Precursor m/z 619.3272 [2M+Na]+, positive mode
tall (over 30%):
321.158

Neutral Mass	298.1681
Formula	C18H22N2O2
Fragments	321.158 C18H22N2NaO2+
Instrument	Bruker timsTOF Pro 2
Collision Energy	60 eV
Ccs	258.8
